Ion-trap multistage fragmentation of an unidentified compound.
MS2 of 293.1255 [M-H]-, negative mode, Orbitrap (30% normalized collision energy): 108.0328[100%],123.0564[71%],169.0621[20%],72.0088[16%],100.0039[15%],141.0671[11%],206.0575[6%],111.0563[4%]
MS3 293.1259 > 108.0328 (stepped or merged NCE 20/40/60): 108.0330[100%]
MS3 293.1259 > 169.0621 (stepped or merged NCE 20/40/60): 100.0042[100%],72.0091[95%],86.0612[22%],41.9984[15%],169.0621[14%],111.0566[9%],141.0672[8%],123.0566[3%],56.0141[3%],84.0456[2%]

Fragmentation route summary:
C13H17N4O4- -(C8H13N2O3)-> C5H4N2O-
C13H17N4O4- -(C6H8N2O)-> C7H9N2O3-
{"formula": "C13H18N4O4", "smiles": "N1(C(=O)CNC(=O)Nc2ccc(OC)nc2)CCOCC1"}
